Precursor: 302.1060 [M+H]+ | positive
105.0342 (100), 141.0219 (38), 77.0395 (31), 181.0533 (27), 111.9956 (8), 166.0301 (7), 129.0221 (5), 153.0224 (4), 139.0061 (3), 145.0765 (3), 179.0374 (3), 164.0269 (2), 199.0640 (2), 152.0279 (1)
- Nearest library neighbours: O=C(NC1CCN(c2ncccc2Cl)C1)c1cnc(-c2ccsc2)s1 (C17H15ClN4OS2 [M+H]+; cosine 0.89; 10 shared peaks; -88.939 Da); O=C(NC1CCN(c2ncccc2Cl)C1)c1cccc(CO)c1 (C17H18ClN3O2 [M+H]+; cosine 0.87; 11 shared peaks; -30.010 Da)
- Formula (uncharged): C16H16ClN3O
- Top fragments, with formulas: 141.0219 C6H6ClN2+, 105.0342 C7H5O+, 77.0395 C6H5+
- Substructure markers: 105.0342 = benzoyl; 77.0395 = phenyl
- What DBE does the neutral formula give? 10
- Any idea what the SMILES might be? c1(N2CCC(NC(=O)c3ccccc3)C2)ncccc1Cl
- Instrument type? Bruker timsTOF Pro 2
- Which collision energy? 40 eV
- CCS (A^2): 166.8
